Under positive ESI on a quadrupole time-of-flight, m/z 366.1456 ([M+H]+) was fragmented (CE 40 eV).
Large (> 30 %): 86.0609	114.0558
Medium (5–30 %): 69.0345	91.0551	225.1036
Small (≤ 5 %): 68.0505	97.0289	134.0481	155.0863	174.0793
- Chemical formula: C20H19N3O4
- SMILES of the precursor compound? NC(=O)C1CCC(c2nc(-c3ccc(OCc4ccccc4)cc3)no2)O1
